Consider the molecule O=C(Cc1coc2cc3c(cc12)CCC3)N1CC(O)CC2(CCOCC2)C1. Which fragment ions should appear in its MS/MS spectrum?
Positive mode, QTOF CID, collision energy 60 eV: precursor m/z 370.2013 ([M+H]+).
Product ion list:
{"data": [[77.0398, 7, "C6H5+"], [79.0555, 8, "C6H7+"], [81.0706, 4, "C6H9+"], [91.0553, 14, "C7H7+"], [93.0708, 4, "C7H9+"], [95.0864, 3, "C7H11+"], [97.0655, 2, "C6H9O+"], [105.0709, 4, "C8H9+"], [107.0863, 5, "C8H11+"], [108.0820, 3, "C7H10N+"], [110.0969, 7, "C7H12N+"], [115.0552, 14, "C9H7+"], [127.0550, 2, "C10H7+"], [128.0625, 14, "C10H8+"], [143.0862, 8, "C11H11+"], [154.1232, 30, "C9H16NO+"], [171.0810, 100, "C12H11O+"]]}
Ion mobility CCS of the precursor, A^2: 192.0
